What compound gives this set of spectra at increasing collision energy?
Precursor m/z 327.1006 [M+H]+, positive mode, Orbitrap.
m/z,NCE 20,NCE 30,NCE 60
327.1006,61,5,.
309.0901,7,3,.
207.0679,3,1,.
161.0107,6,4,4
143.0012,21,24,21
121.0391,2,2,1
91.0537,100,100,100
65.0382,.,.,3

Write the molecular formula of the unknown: C17H15ClN4O. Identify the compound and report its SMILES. Cn1cc(Cl)c(C(=O)N(Cc2ccccc2)c2ccccn2)n1.
